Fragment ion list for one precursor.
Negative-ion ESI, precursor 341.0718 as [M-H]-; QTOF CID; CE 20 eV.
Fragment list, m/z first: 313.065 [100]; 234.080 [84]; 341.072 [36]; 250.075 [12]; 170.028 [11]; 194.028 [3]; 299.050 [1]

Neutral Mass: 342.0787
Precursor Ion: C16H13N4O3S-
Fragments: 170.028 C7H8NO2S-
Formula: C16H14N4O3S
Smiles: CS(=O)(=O)c1ccc(NC(=O)c2ccccc2-n2ccnn2)cc1
Name: N-(4-methanesulfonylphenyl)-2-(1H-1,2,3-triazol-1-yl)benzamide
